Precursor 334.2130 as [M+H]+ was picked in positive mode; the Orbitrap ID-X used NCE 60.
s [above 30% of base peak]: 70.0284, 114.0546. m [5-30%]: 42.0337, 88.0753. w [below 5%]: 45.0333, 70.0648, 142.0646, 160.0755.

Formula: C18H27N3O3
Predicted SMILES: Cc1cccc(C(CNC(=O)N2CCOCC2)N2CCOCC2)c1
